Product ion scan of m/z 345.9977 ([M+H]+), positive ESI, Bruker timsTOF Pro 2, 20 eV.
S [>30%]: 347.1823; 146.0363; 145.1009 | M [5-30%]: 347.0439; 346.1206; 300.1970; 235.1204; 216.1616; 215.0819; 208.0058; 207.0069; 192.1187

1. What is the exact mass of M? 344.9896
2. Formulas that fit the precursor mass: C13H12ClNO4S2 (+2.3 ppm), C14H4F5NO2S (+6.2 ppm), C9H10Cl2FN3O6 (-7.7 ppm), C8H16Cl2F2NO3PS (-8.5 ppm), C9H5F5N3O4P (-9.7 ppm); 102 CHNOPSFCl formulas within 10 ppm
3. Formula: C13H12ClNO4S2
4. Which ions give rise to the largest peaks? 208.0058 C9H6NO3S+
5. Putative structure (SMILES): Clc1ccc(S(=O)(=O)NCC(C(=O)O)c2ccccc2)s1
